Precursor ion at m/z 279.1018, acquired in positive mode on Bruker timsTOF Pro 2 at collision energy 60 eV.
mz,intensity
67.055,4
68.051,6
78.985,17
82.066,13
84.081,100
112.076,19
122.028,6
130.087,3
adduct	[M+H]+
formula	C10H18N2O5S
groups	carboxylic acid, amide, sulfonamide, pyrrolidine
smiles	CN(CC(=O)N1CCC(C)(C(=O)O)C1)S(C)(=O)=O
